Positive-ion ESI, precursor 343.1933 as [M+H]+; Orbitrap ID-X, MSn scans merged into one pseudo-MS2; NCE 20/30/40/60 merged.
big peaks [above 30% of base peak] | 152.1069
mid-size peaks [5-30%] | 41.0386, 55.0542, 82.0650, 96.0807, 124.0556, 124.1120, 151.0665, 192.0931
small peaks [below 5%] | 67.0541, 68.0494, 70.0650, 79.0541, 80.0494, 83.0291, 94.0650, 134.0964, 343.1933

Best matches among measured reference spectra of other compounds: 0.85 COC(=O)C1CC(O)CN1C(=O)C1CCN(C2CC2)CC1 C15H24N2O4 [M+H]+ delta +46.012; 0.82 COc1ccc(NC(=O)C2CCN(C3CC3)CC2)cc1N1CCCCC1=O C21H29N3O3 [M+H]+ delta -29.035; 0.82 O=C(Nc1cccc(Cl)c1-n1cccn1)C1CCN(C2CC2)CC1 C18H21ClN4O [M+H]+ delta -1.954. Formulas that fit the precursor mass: C19H23FN4O (+1.3 ppm), C11H30N6O2S2 (-3.3 ppm), C17H28FN2O2P (-3.6 ppm); 20 CHNOPSFCl formulas within 5 ppm. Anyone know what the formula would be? C19H23FN4O. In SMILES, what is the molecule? C1CN(C2CC2)CCC1C(=O)Nc1cc(C)nn1-c1ccccc1F.
